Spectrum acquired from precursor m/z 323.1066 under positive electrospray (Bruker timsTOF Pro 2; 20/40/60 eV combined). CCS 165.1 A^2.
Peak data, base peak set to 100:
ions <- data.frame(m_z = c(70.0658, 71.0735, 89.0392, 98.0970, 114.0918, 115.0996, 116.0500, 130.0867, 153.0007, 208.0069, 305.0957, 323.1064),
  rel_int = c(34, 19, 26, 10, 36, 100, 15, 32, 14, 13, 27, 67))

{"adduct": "[M+H]+", "neutral_mass": "322.0987", "formula": "C15H18N2O4S", "groups": "sulfonamide, benzene ring, morpholine", "smiles": "CC1CN(S(=O)(=O)c2ccccc2-c2ccno2)CC(C)O1", "name": "(2R,6S)-2,6-dimethyl-4-[2-(1,2-oxazol-5-yl)benzenesulfonyl]morpholine"}
